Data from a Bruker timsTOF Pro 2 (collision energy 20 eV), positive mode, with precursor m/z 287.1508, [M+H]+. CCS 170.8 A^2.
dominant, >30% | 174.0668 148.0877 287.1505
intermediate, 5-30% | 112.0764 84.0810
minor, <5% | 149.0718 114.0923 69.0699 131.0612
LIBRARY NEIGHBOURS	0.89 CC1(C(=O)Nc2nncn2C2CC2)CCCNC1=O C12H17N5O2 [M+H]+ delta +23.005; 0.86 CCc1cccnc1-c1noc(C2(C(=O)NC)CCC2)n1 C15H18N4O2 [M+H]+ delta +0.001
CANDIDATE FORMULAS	C15H18N4O2 (+1.9 ppm), C11H23FO7 (+2.6 ppm), C13H23N2O3P (-3.9 ppm), C9H20F2N4O4 (-6.1 ppm), C10H18F4N4O (+6.5 ppm); 23 CHNOPSFCl formulas within 10 ppm
FORMULA	C15H18N4O2
DIAGNOSTIC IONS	84.0810 = tetrahydropyridinium (piperidine type)
GROUPS	lactam; pyridine
SMILES	CCc1cccnc1-c1noc(C2(C)CCCNC2=O)n1
